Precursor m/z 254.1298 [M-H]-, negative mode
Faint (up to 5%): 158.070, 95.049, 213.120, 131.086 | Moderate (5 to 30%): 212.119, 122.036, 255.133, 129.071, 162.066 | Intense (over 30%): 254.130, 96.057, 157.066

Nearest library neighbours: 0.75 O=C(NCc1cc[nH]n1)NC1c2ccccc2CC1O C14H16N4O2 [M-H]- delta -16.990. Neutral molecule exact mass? 255.1372. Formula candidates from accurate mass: C15H17N3O (-0.3 ppm), C7H21N5O3S (+2.2 ppm), C9H22ClN3O3 (+8.3 ppm); 11 CHNOPSFCl formulas within 10 ppm. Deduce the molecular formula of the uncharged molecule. C15H17N3O. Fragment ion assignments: 212.119 C13H14N3-; 157.066 C11H9O-; 129.071 C10H9-; 122.036 C5H4N3O-; 96.057 C4H6N3-. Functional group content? amide, benzene ring, pyrazole. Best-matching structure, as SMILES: Cc1cc(NC(=O)CC2CC2c2ccccc2)[nH]n1. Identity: N-(3-methyl-1H-pyrazol-5-yl)-2-[(1S,2R)-2-phenylcyclopropyl]acetamide. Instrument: Bruker timsTOF Pro 2. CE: 20 eV. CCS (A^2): 166.3.
